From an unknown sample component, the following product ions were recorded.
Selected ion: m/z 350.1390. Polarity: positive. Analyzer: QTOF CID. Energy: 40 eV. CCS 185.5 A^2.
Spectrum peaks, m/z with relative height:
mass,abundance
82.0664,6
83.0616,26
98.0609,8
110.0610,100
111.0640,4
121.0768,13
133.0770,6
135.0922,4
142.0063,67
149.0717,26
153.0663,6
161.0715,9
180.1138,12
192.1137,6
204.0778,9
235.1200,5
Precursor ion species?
[M+H]+
Composition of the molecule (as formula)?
C16H20ClN5O2
Structure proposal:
CN1C(=O)CC(CNC(=O)c2cc(Cl)cn2C)C1c1nccn1C
